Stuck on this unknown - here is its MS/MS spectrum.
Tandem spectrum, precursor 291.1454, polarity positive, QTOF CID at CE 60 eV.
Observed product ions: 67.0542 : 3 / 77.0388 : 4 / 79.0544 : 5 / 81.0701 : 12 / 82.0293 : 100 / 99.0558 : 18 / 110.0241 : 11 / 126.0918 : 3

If [M+H]+ is correct, the neutral compound is 291.1454 - 1.0073 = 290.1381 Da.
There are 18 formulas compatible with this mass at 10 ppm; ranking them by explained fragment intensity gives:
C14H18N4O3 +0.8 ppm, 100%
C11H19FN4O4 -3.1 ppm, 100%
C9H19ClN8O +3.8 ppm, 100%
Tied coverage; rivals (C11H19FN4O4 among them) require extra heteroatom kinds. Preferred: C14H18N4O3, +0.8 ppm, RDBE 8.
Fragment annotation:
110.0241 C5H4NO2+, loss of C9H15N3O
99.0558 C4H7N2O+, loss of C10H12N2O2
82.0293 C4H4NO+, loss of C10H15N3O2
81.0701 C6H9+, loss of C8H10N4O3
79.0544 C6H7+, loss of C8H12N4O3
77.0388 C6H5+, loss of C8H14N4O3
Annotated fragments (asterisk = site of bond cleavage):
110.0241 *C(=O)c1conc1C
99.0558 *Cc1nnc(C)o1
82.0293 *c1conc1C
81.0701 *CC1CCC(*)C1
Best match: Cc1nnc(CC2CCC(NC(=O)c3conc3C)C2)o1 [C14H18N4O3]
